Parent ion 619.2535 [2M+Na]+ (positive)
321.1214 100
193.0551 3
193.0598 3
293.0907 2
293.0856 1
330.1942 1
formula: C17H18N2O3
precursor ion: C34H36N4NaO6+
groups: amide, benzene ring, pyrrolidine
smiles: Cc1cc(COCC(=O)N2C3CCC2c2ccccc23)no1
instrument: Bruker timsTOF Pro 2
collision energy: stepped 20/40/60 eV
ccs: 247.3
